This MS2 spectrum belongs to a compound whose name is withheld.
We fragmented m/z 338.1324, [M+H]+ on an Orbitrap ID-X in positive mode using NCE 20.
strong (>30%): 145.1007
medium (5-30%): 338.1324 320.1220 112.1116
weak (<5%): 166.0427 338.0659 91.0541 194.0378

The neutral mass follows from [M+H]+ as 338.1324 - 1.0073 = 337.1251 Da.
Mass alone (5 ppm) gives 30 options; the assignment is C19H19N3OS, error +0.7 ppm, RDBE 12.
Breaking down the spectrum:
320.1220 C19H18N3S+, loss of water (H2O)
145.1007 C11H13+, loss of C8H7N3OS
Possible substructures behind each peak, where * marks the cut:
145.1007 *C1(c2ccccc2)CCCC1
Candidate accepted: s1nc2ccc(C)c(NC(=O)C3(c4ccccc4)CCCC3)c2n1, C19H19N3OS.
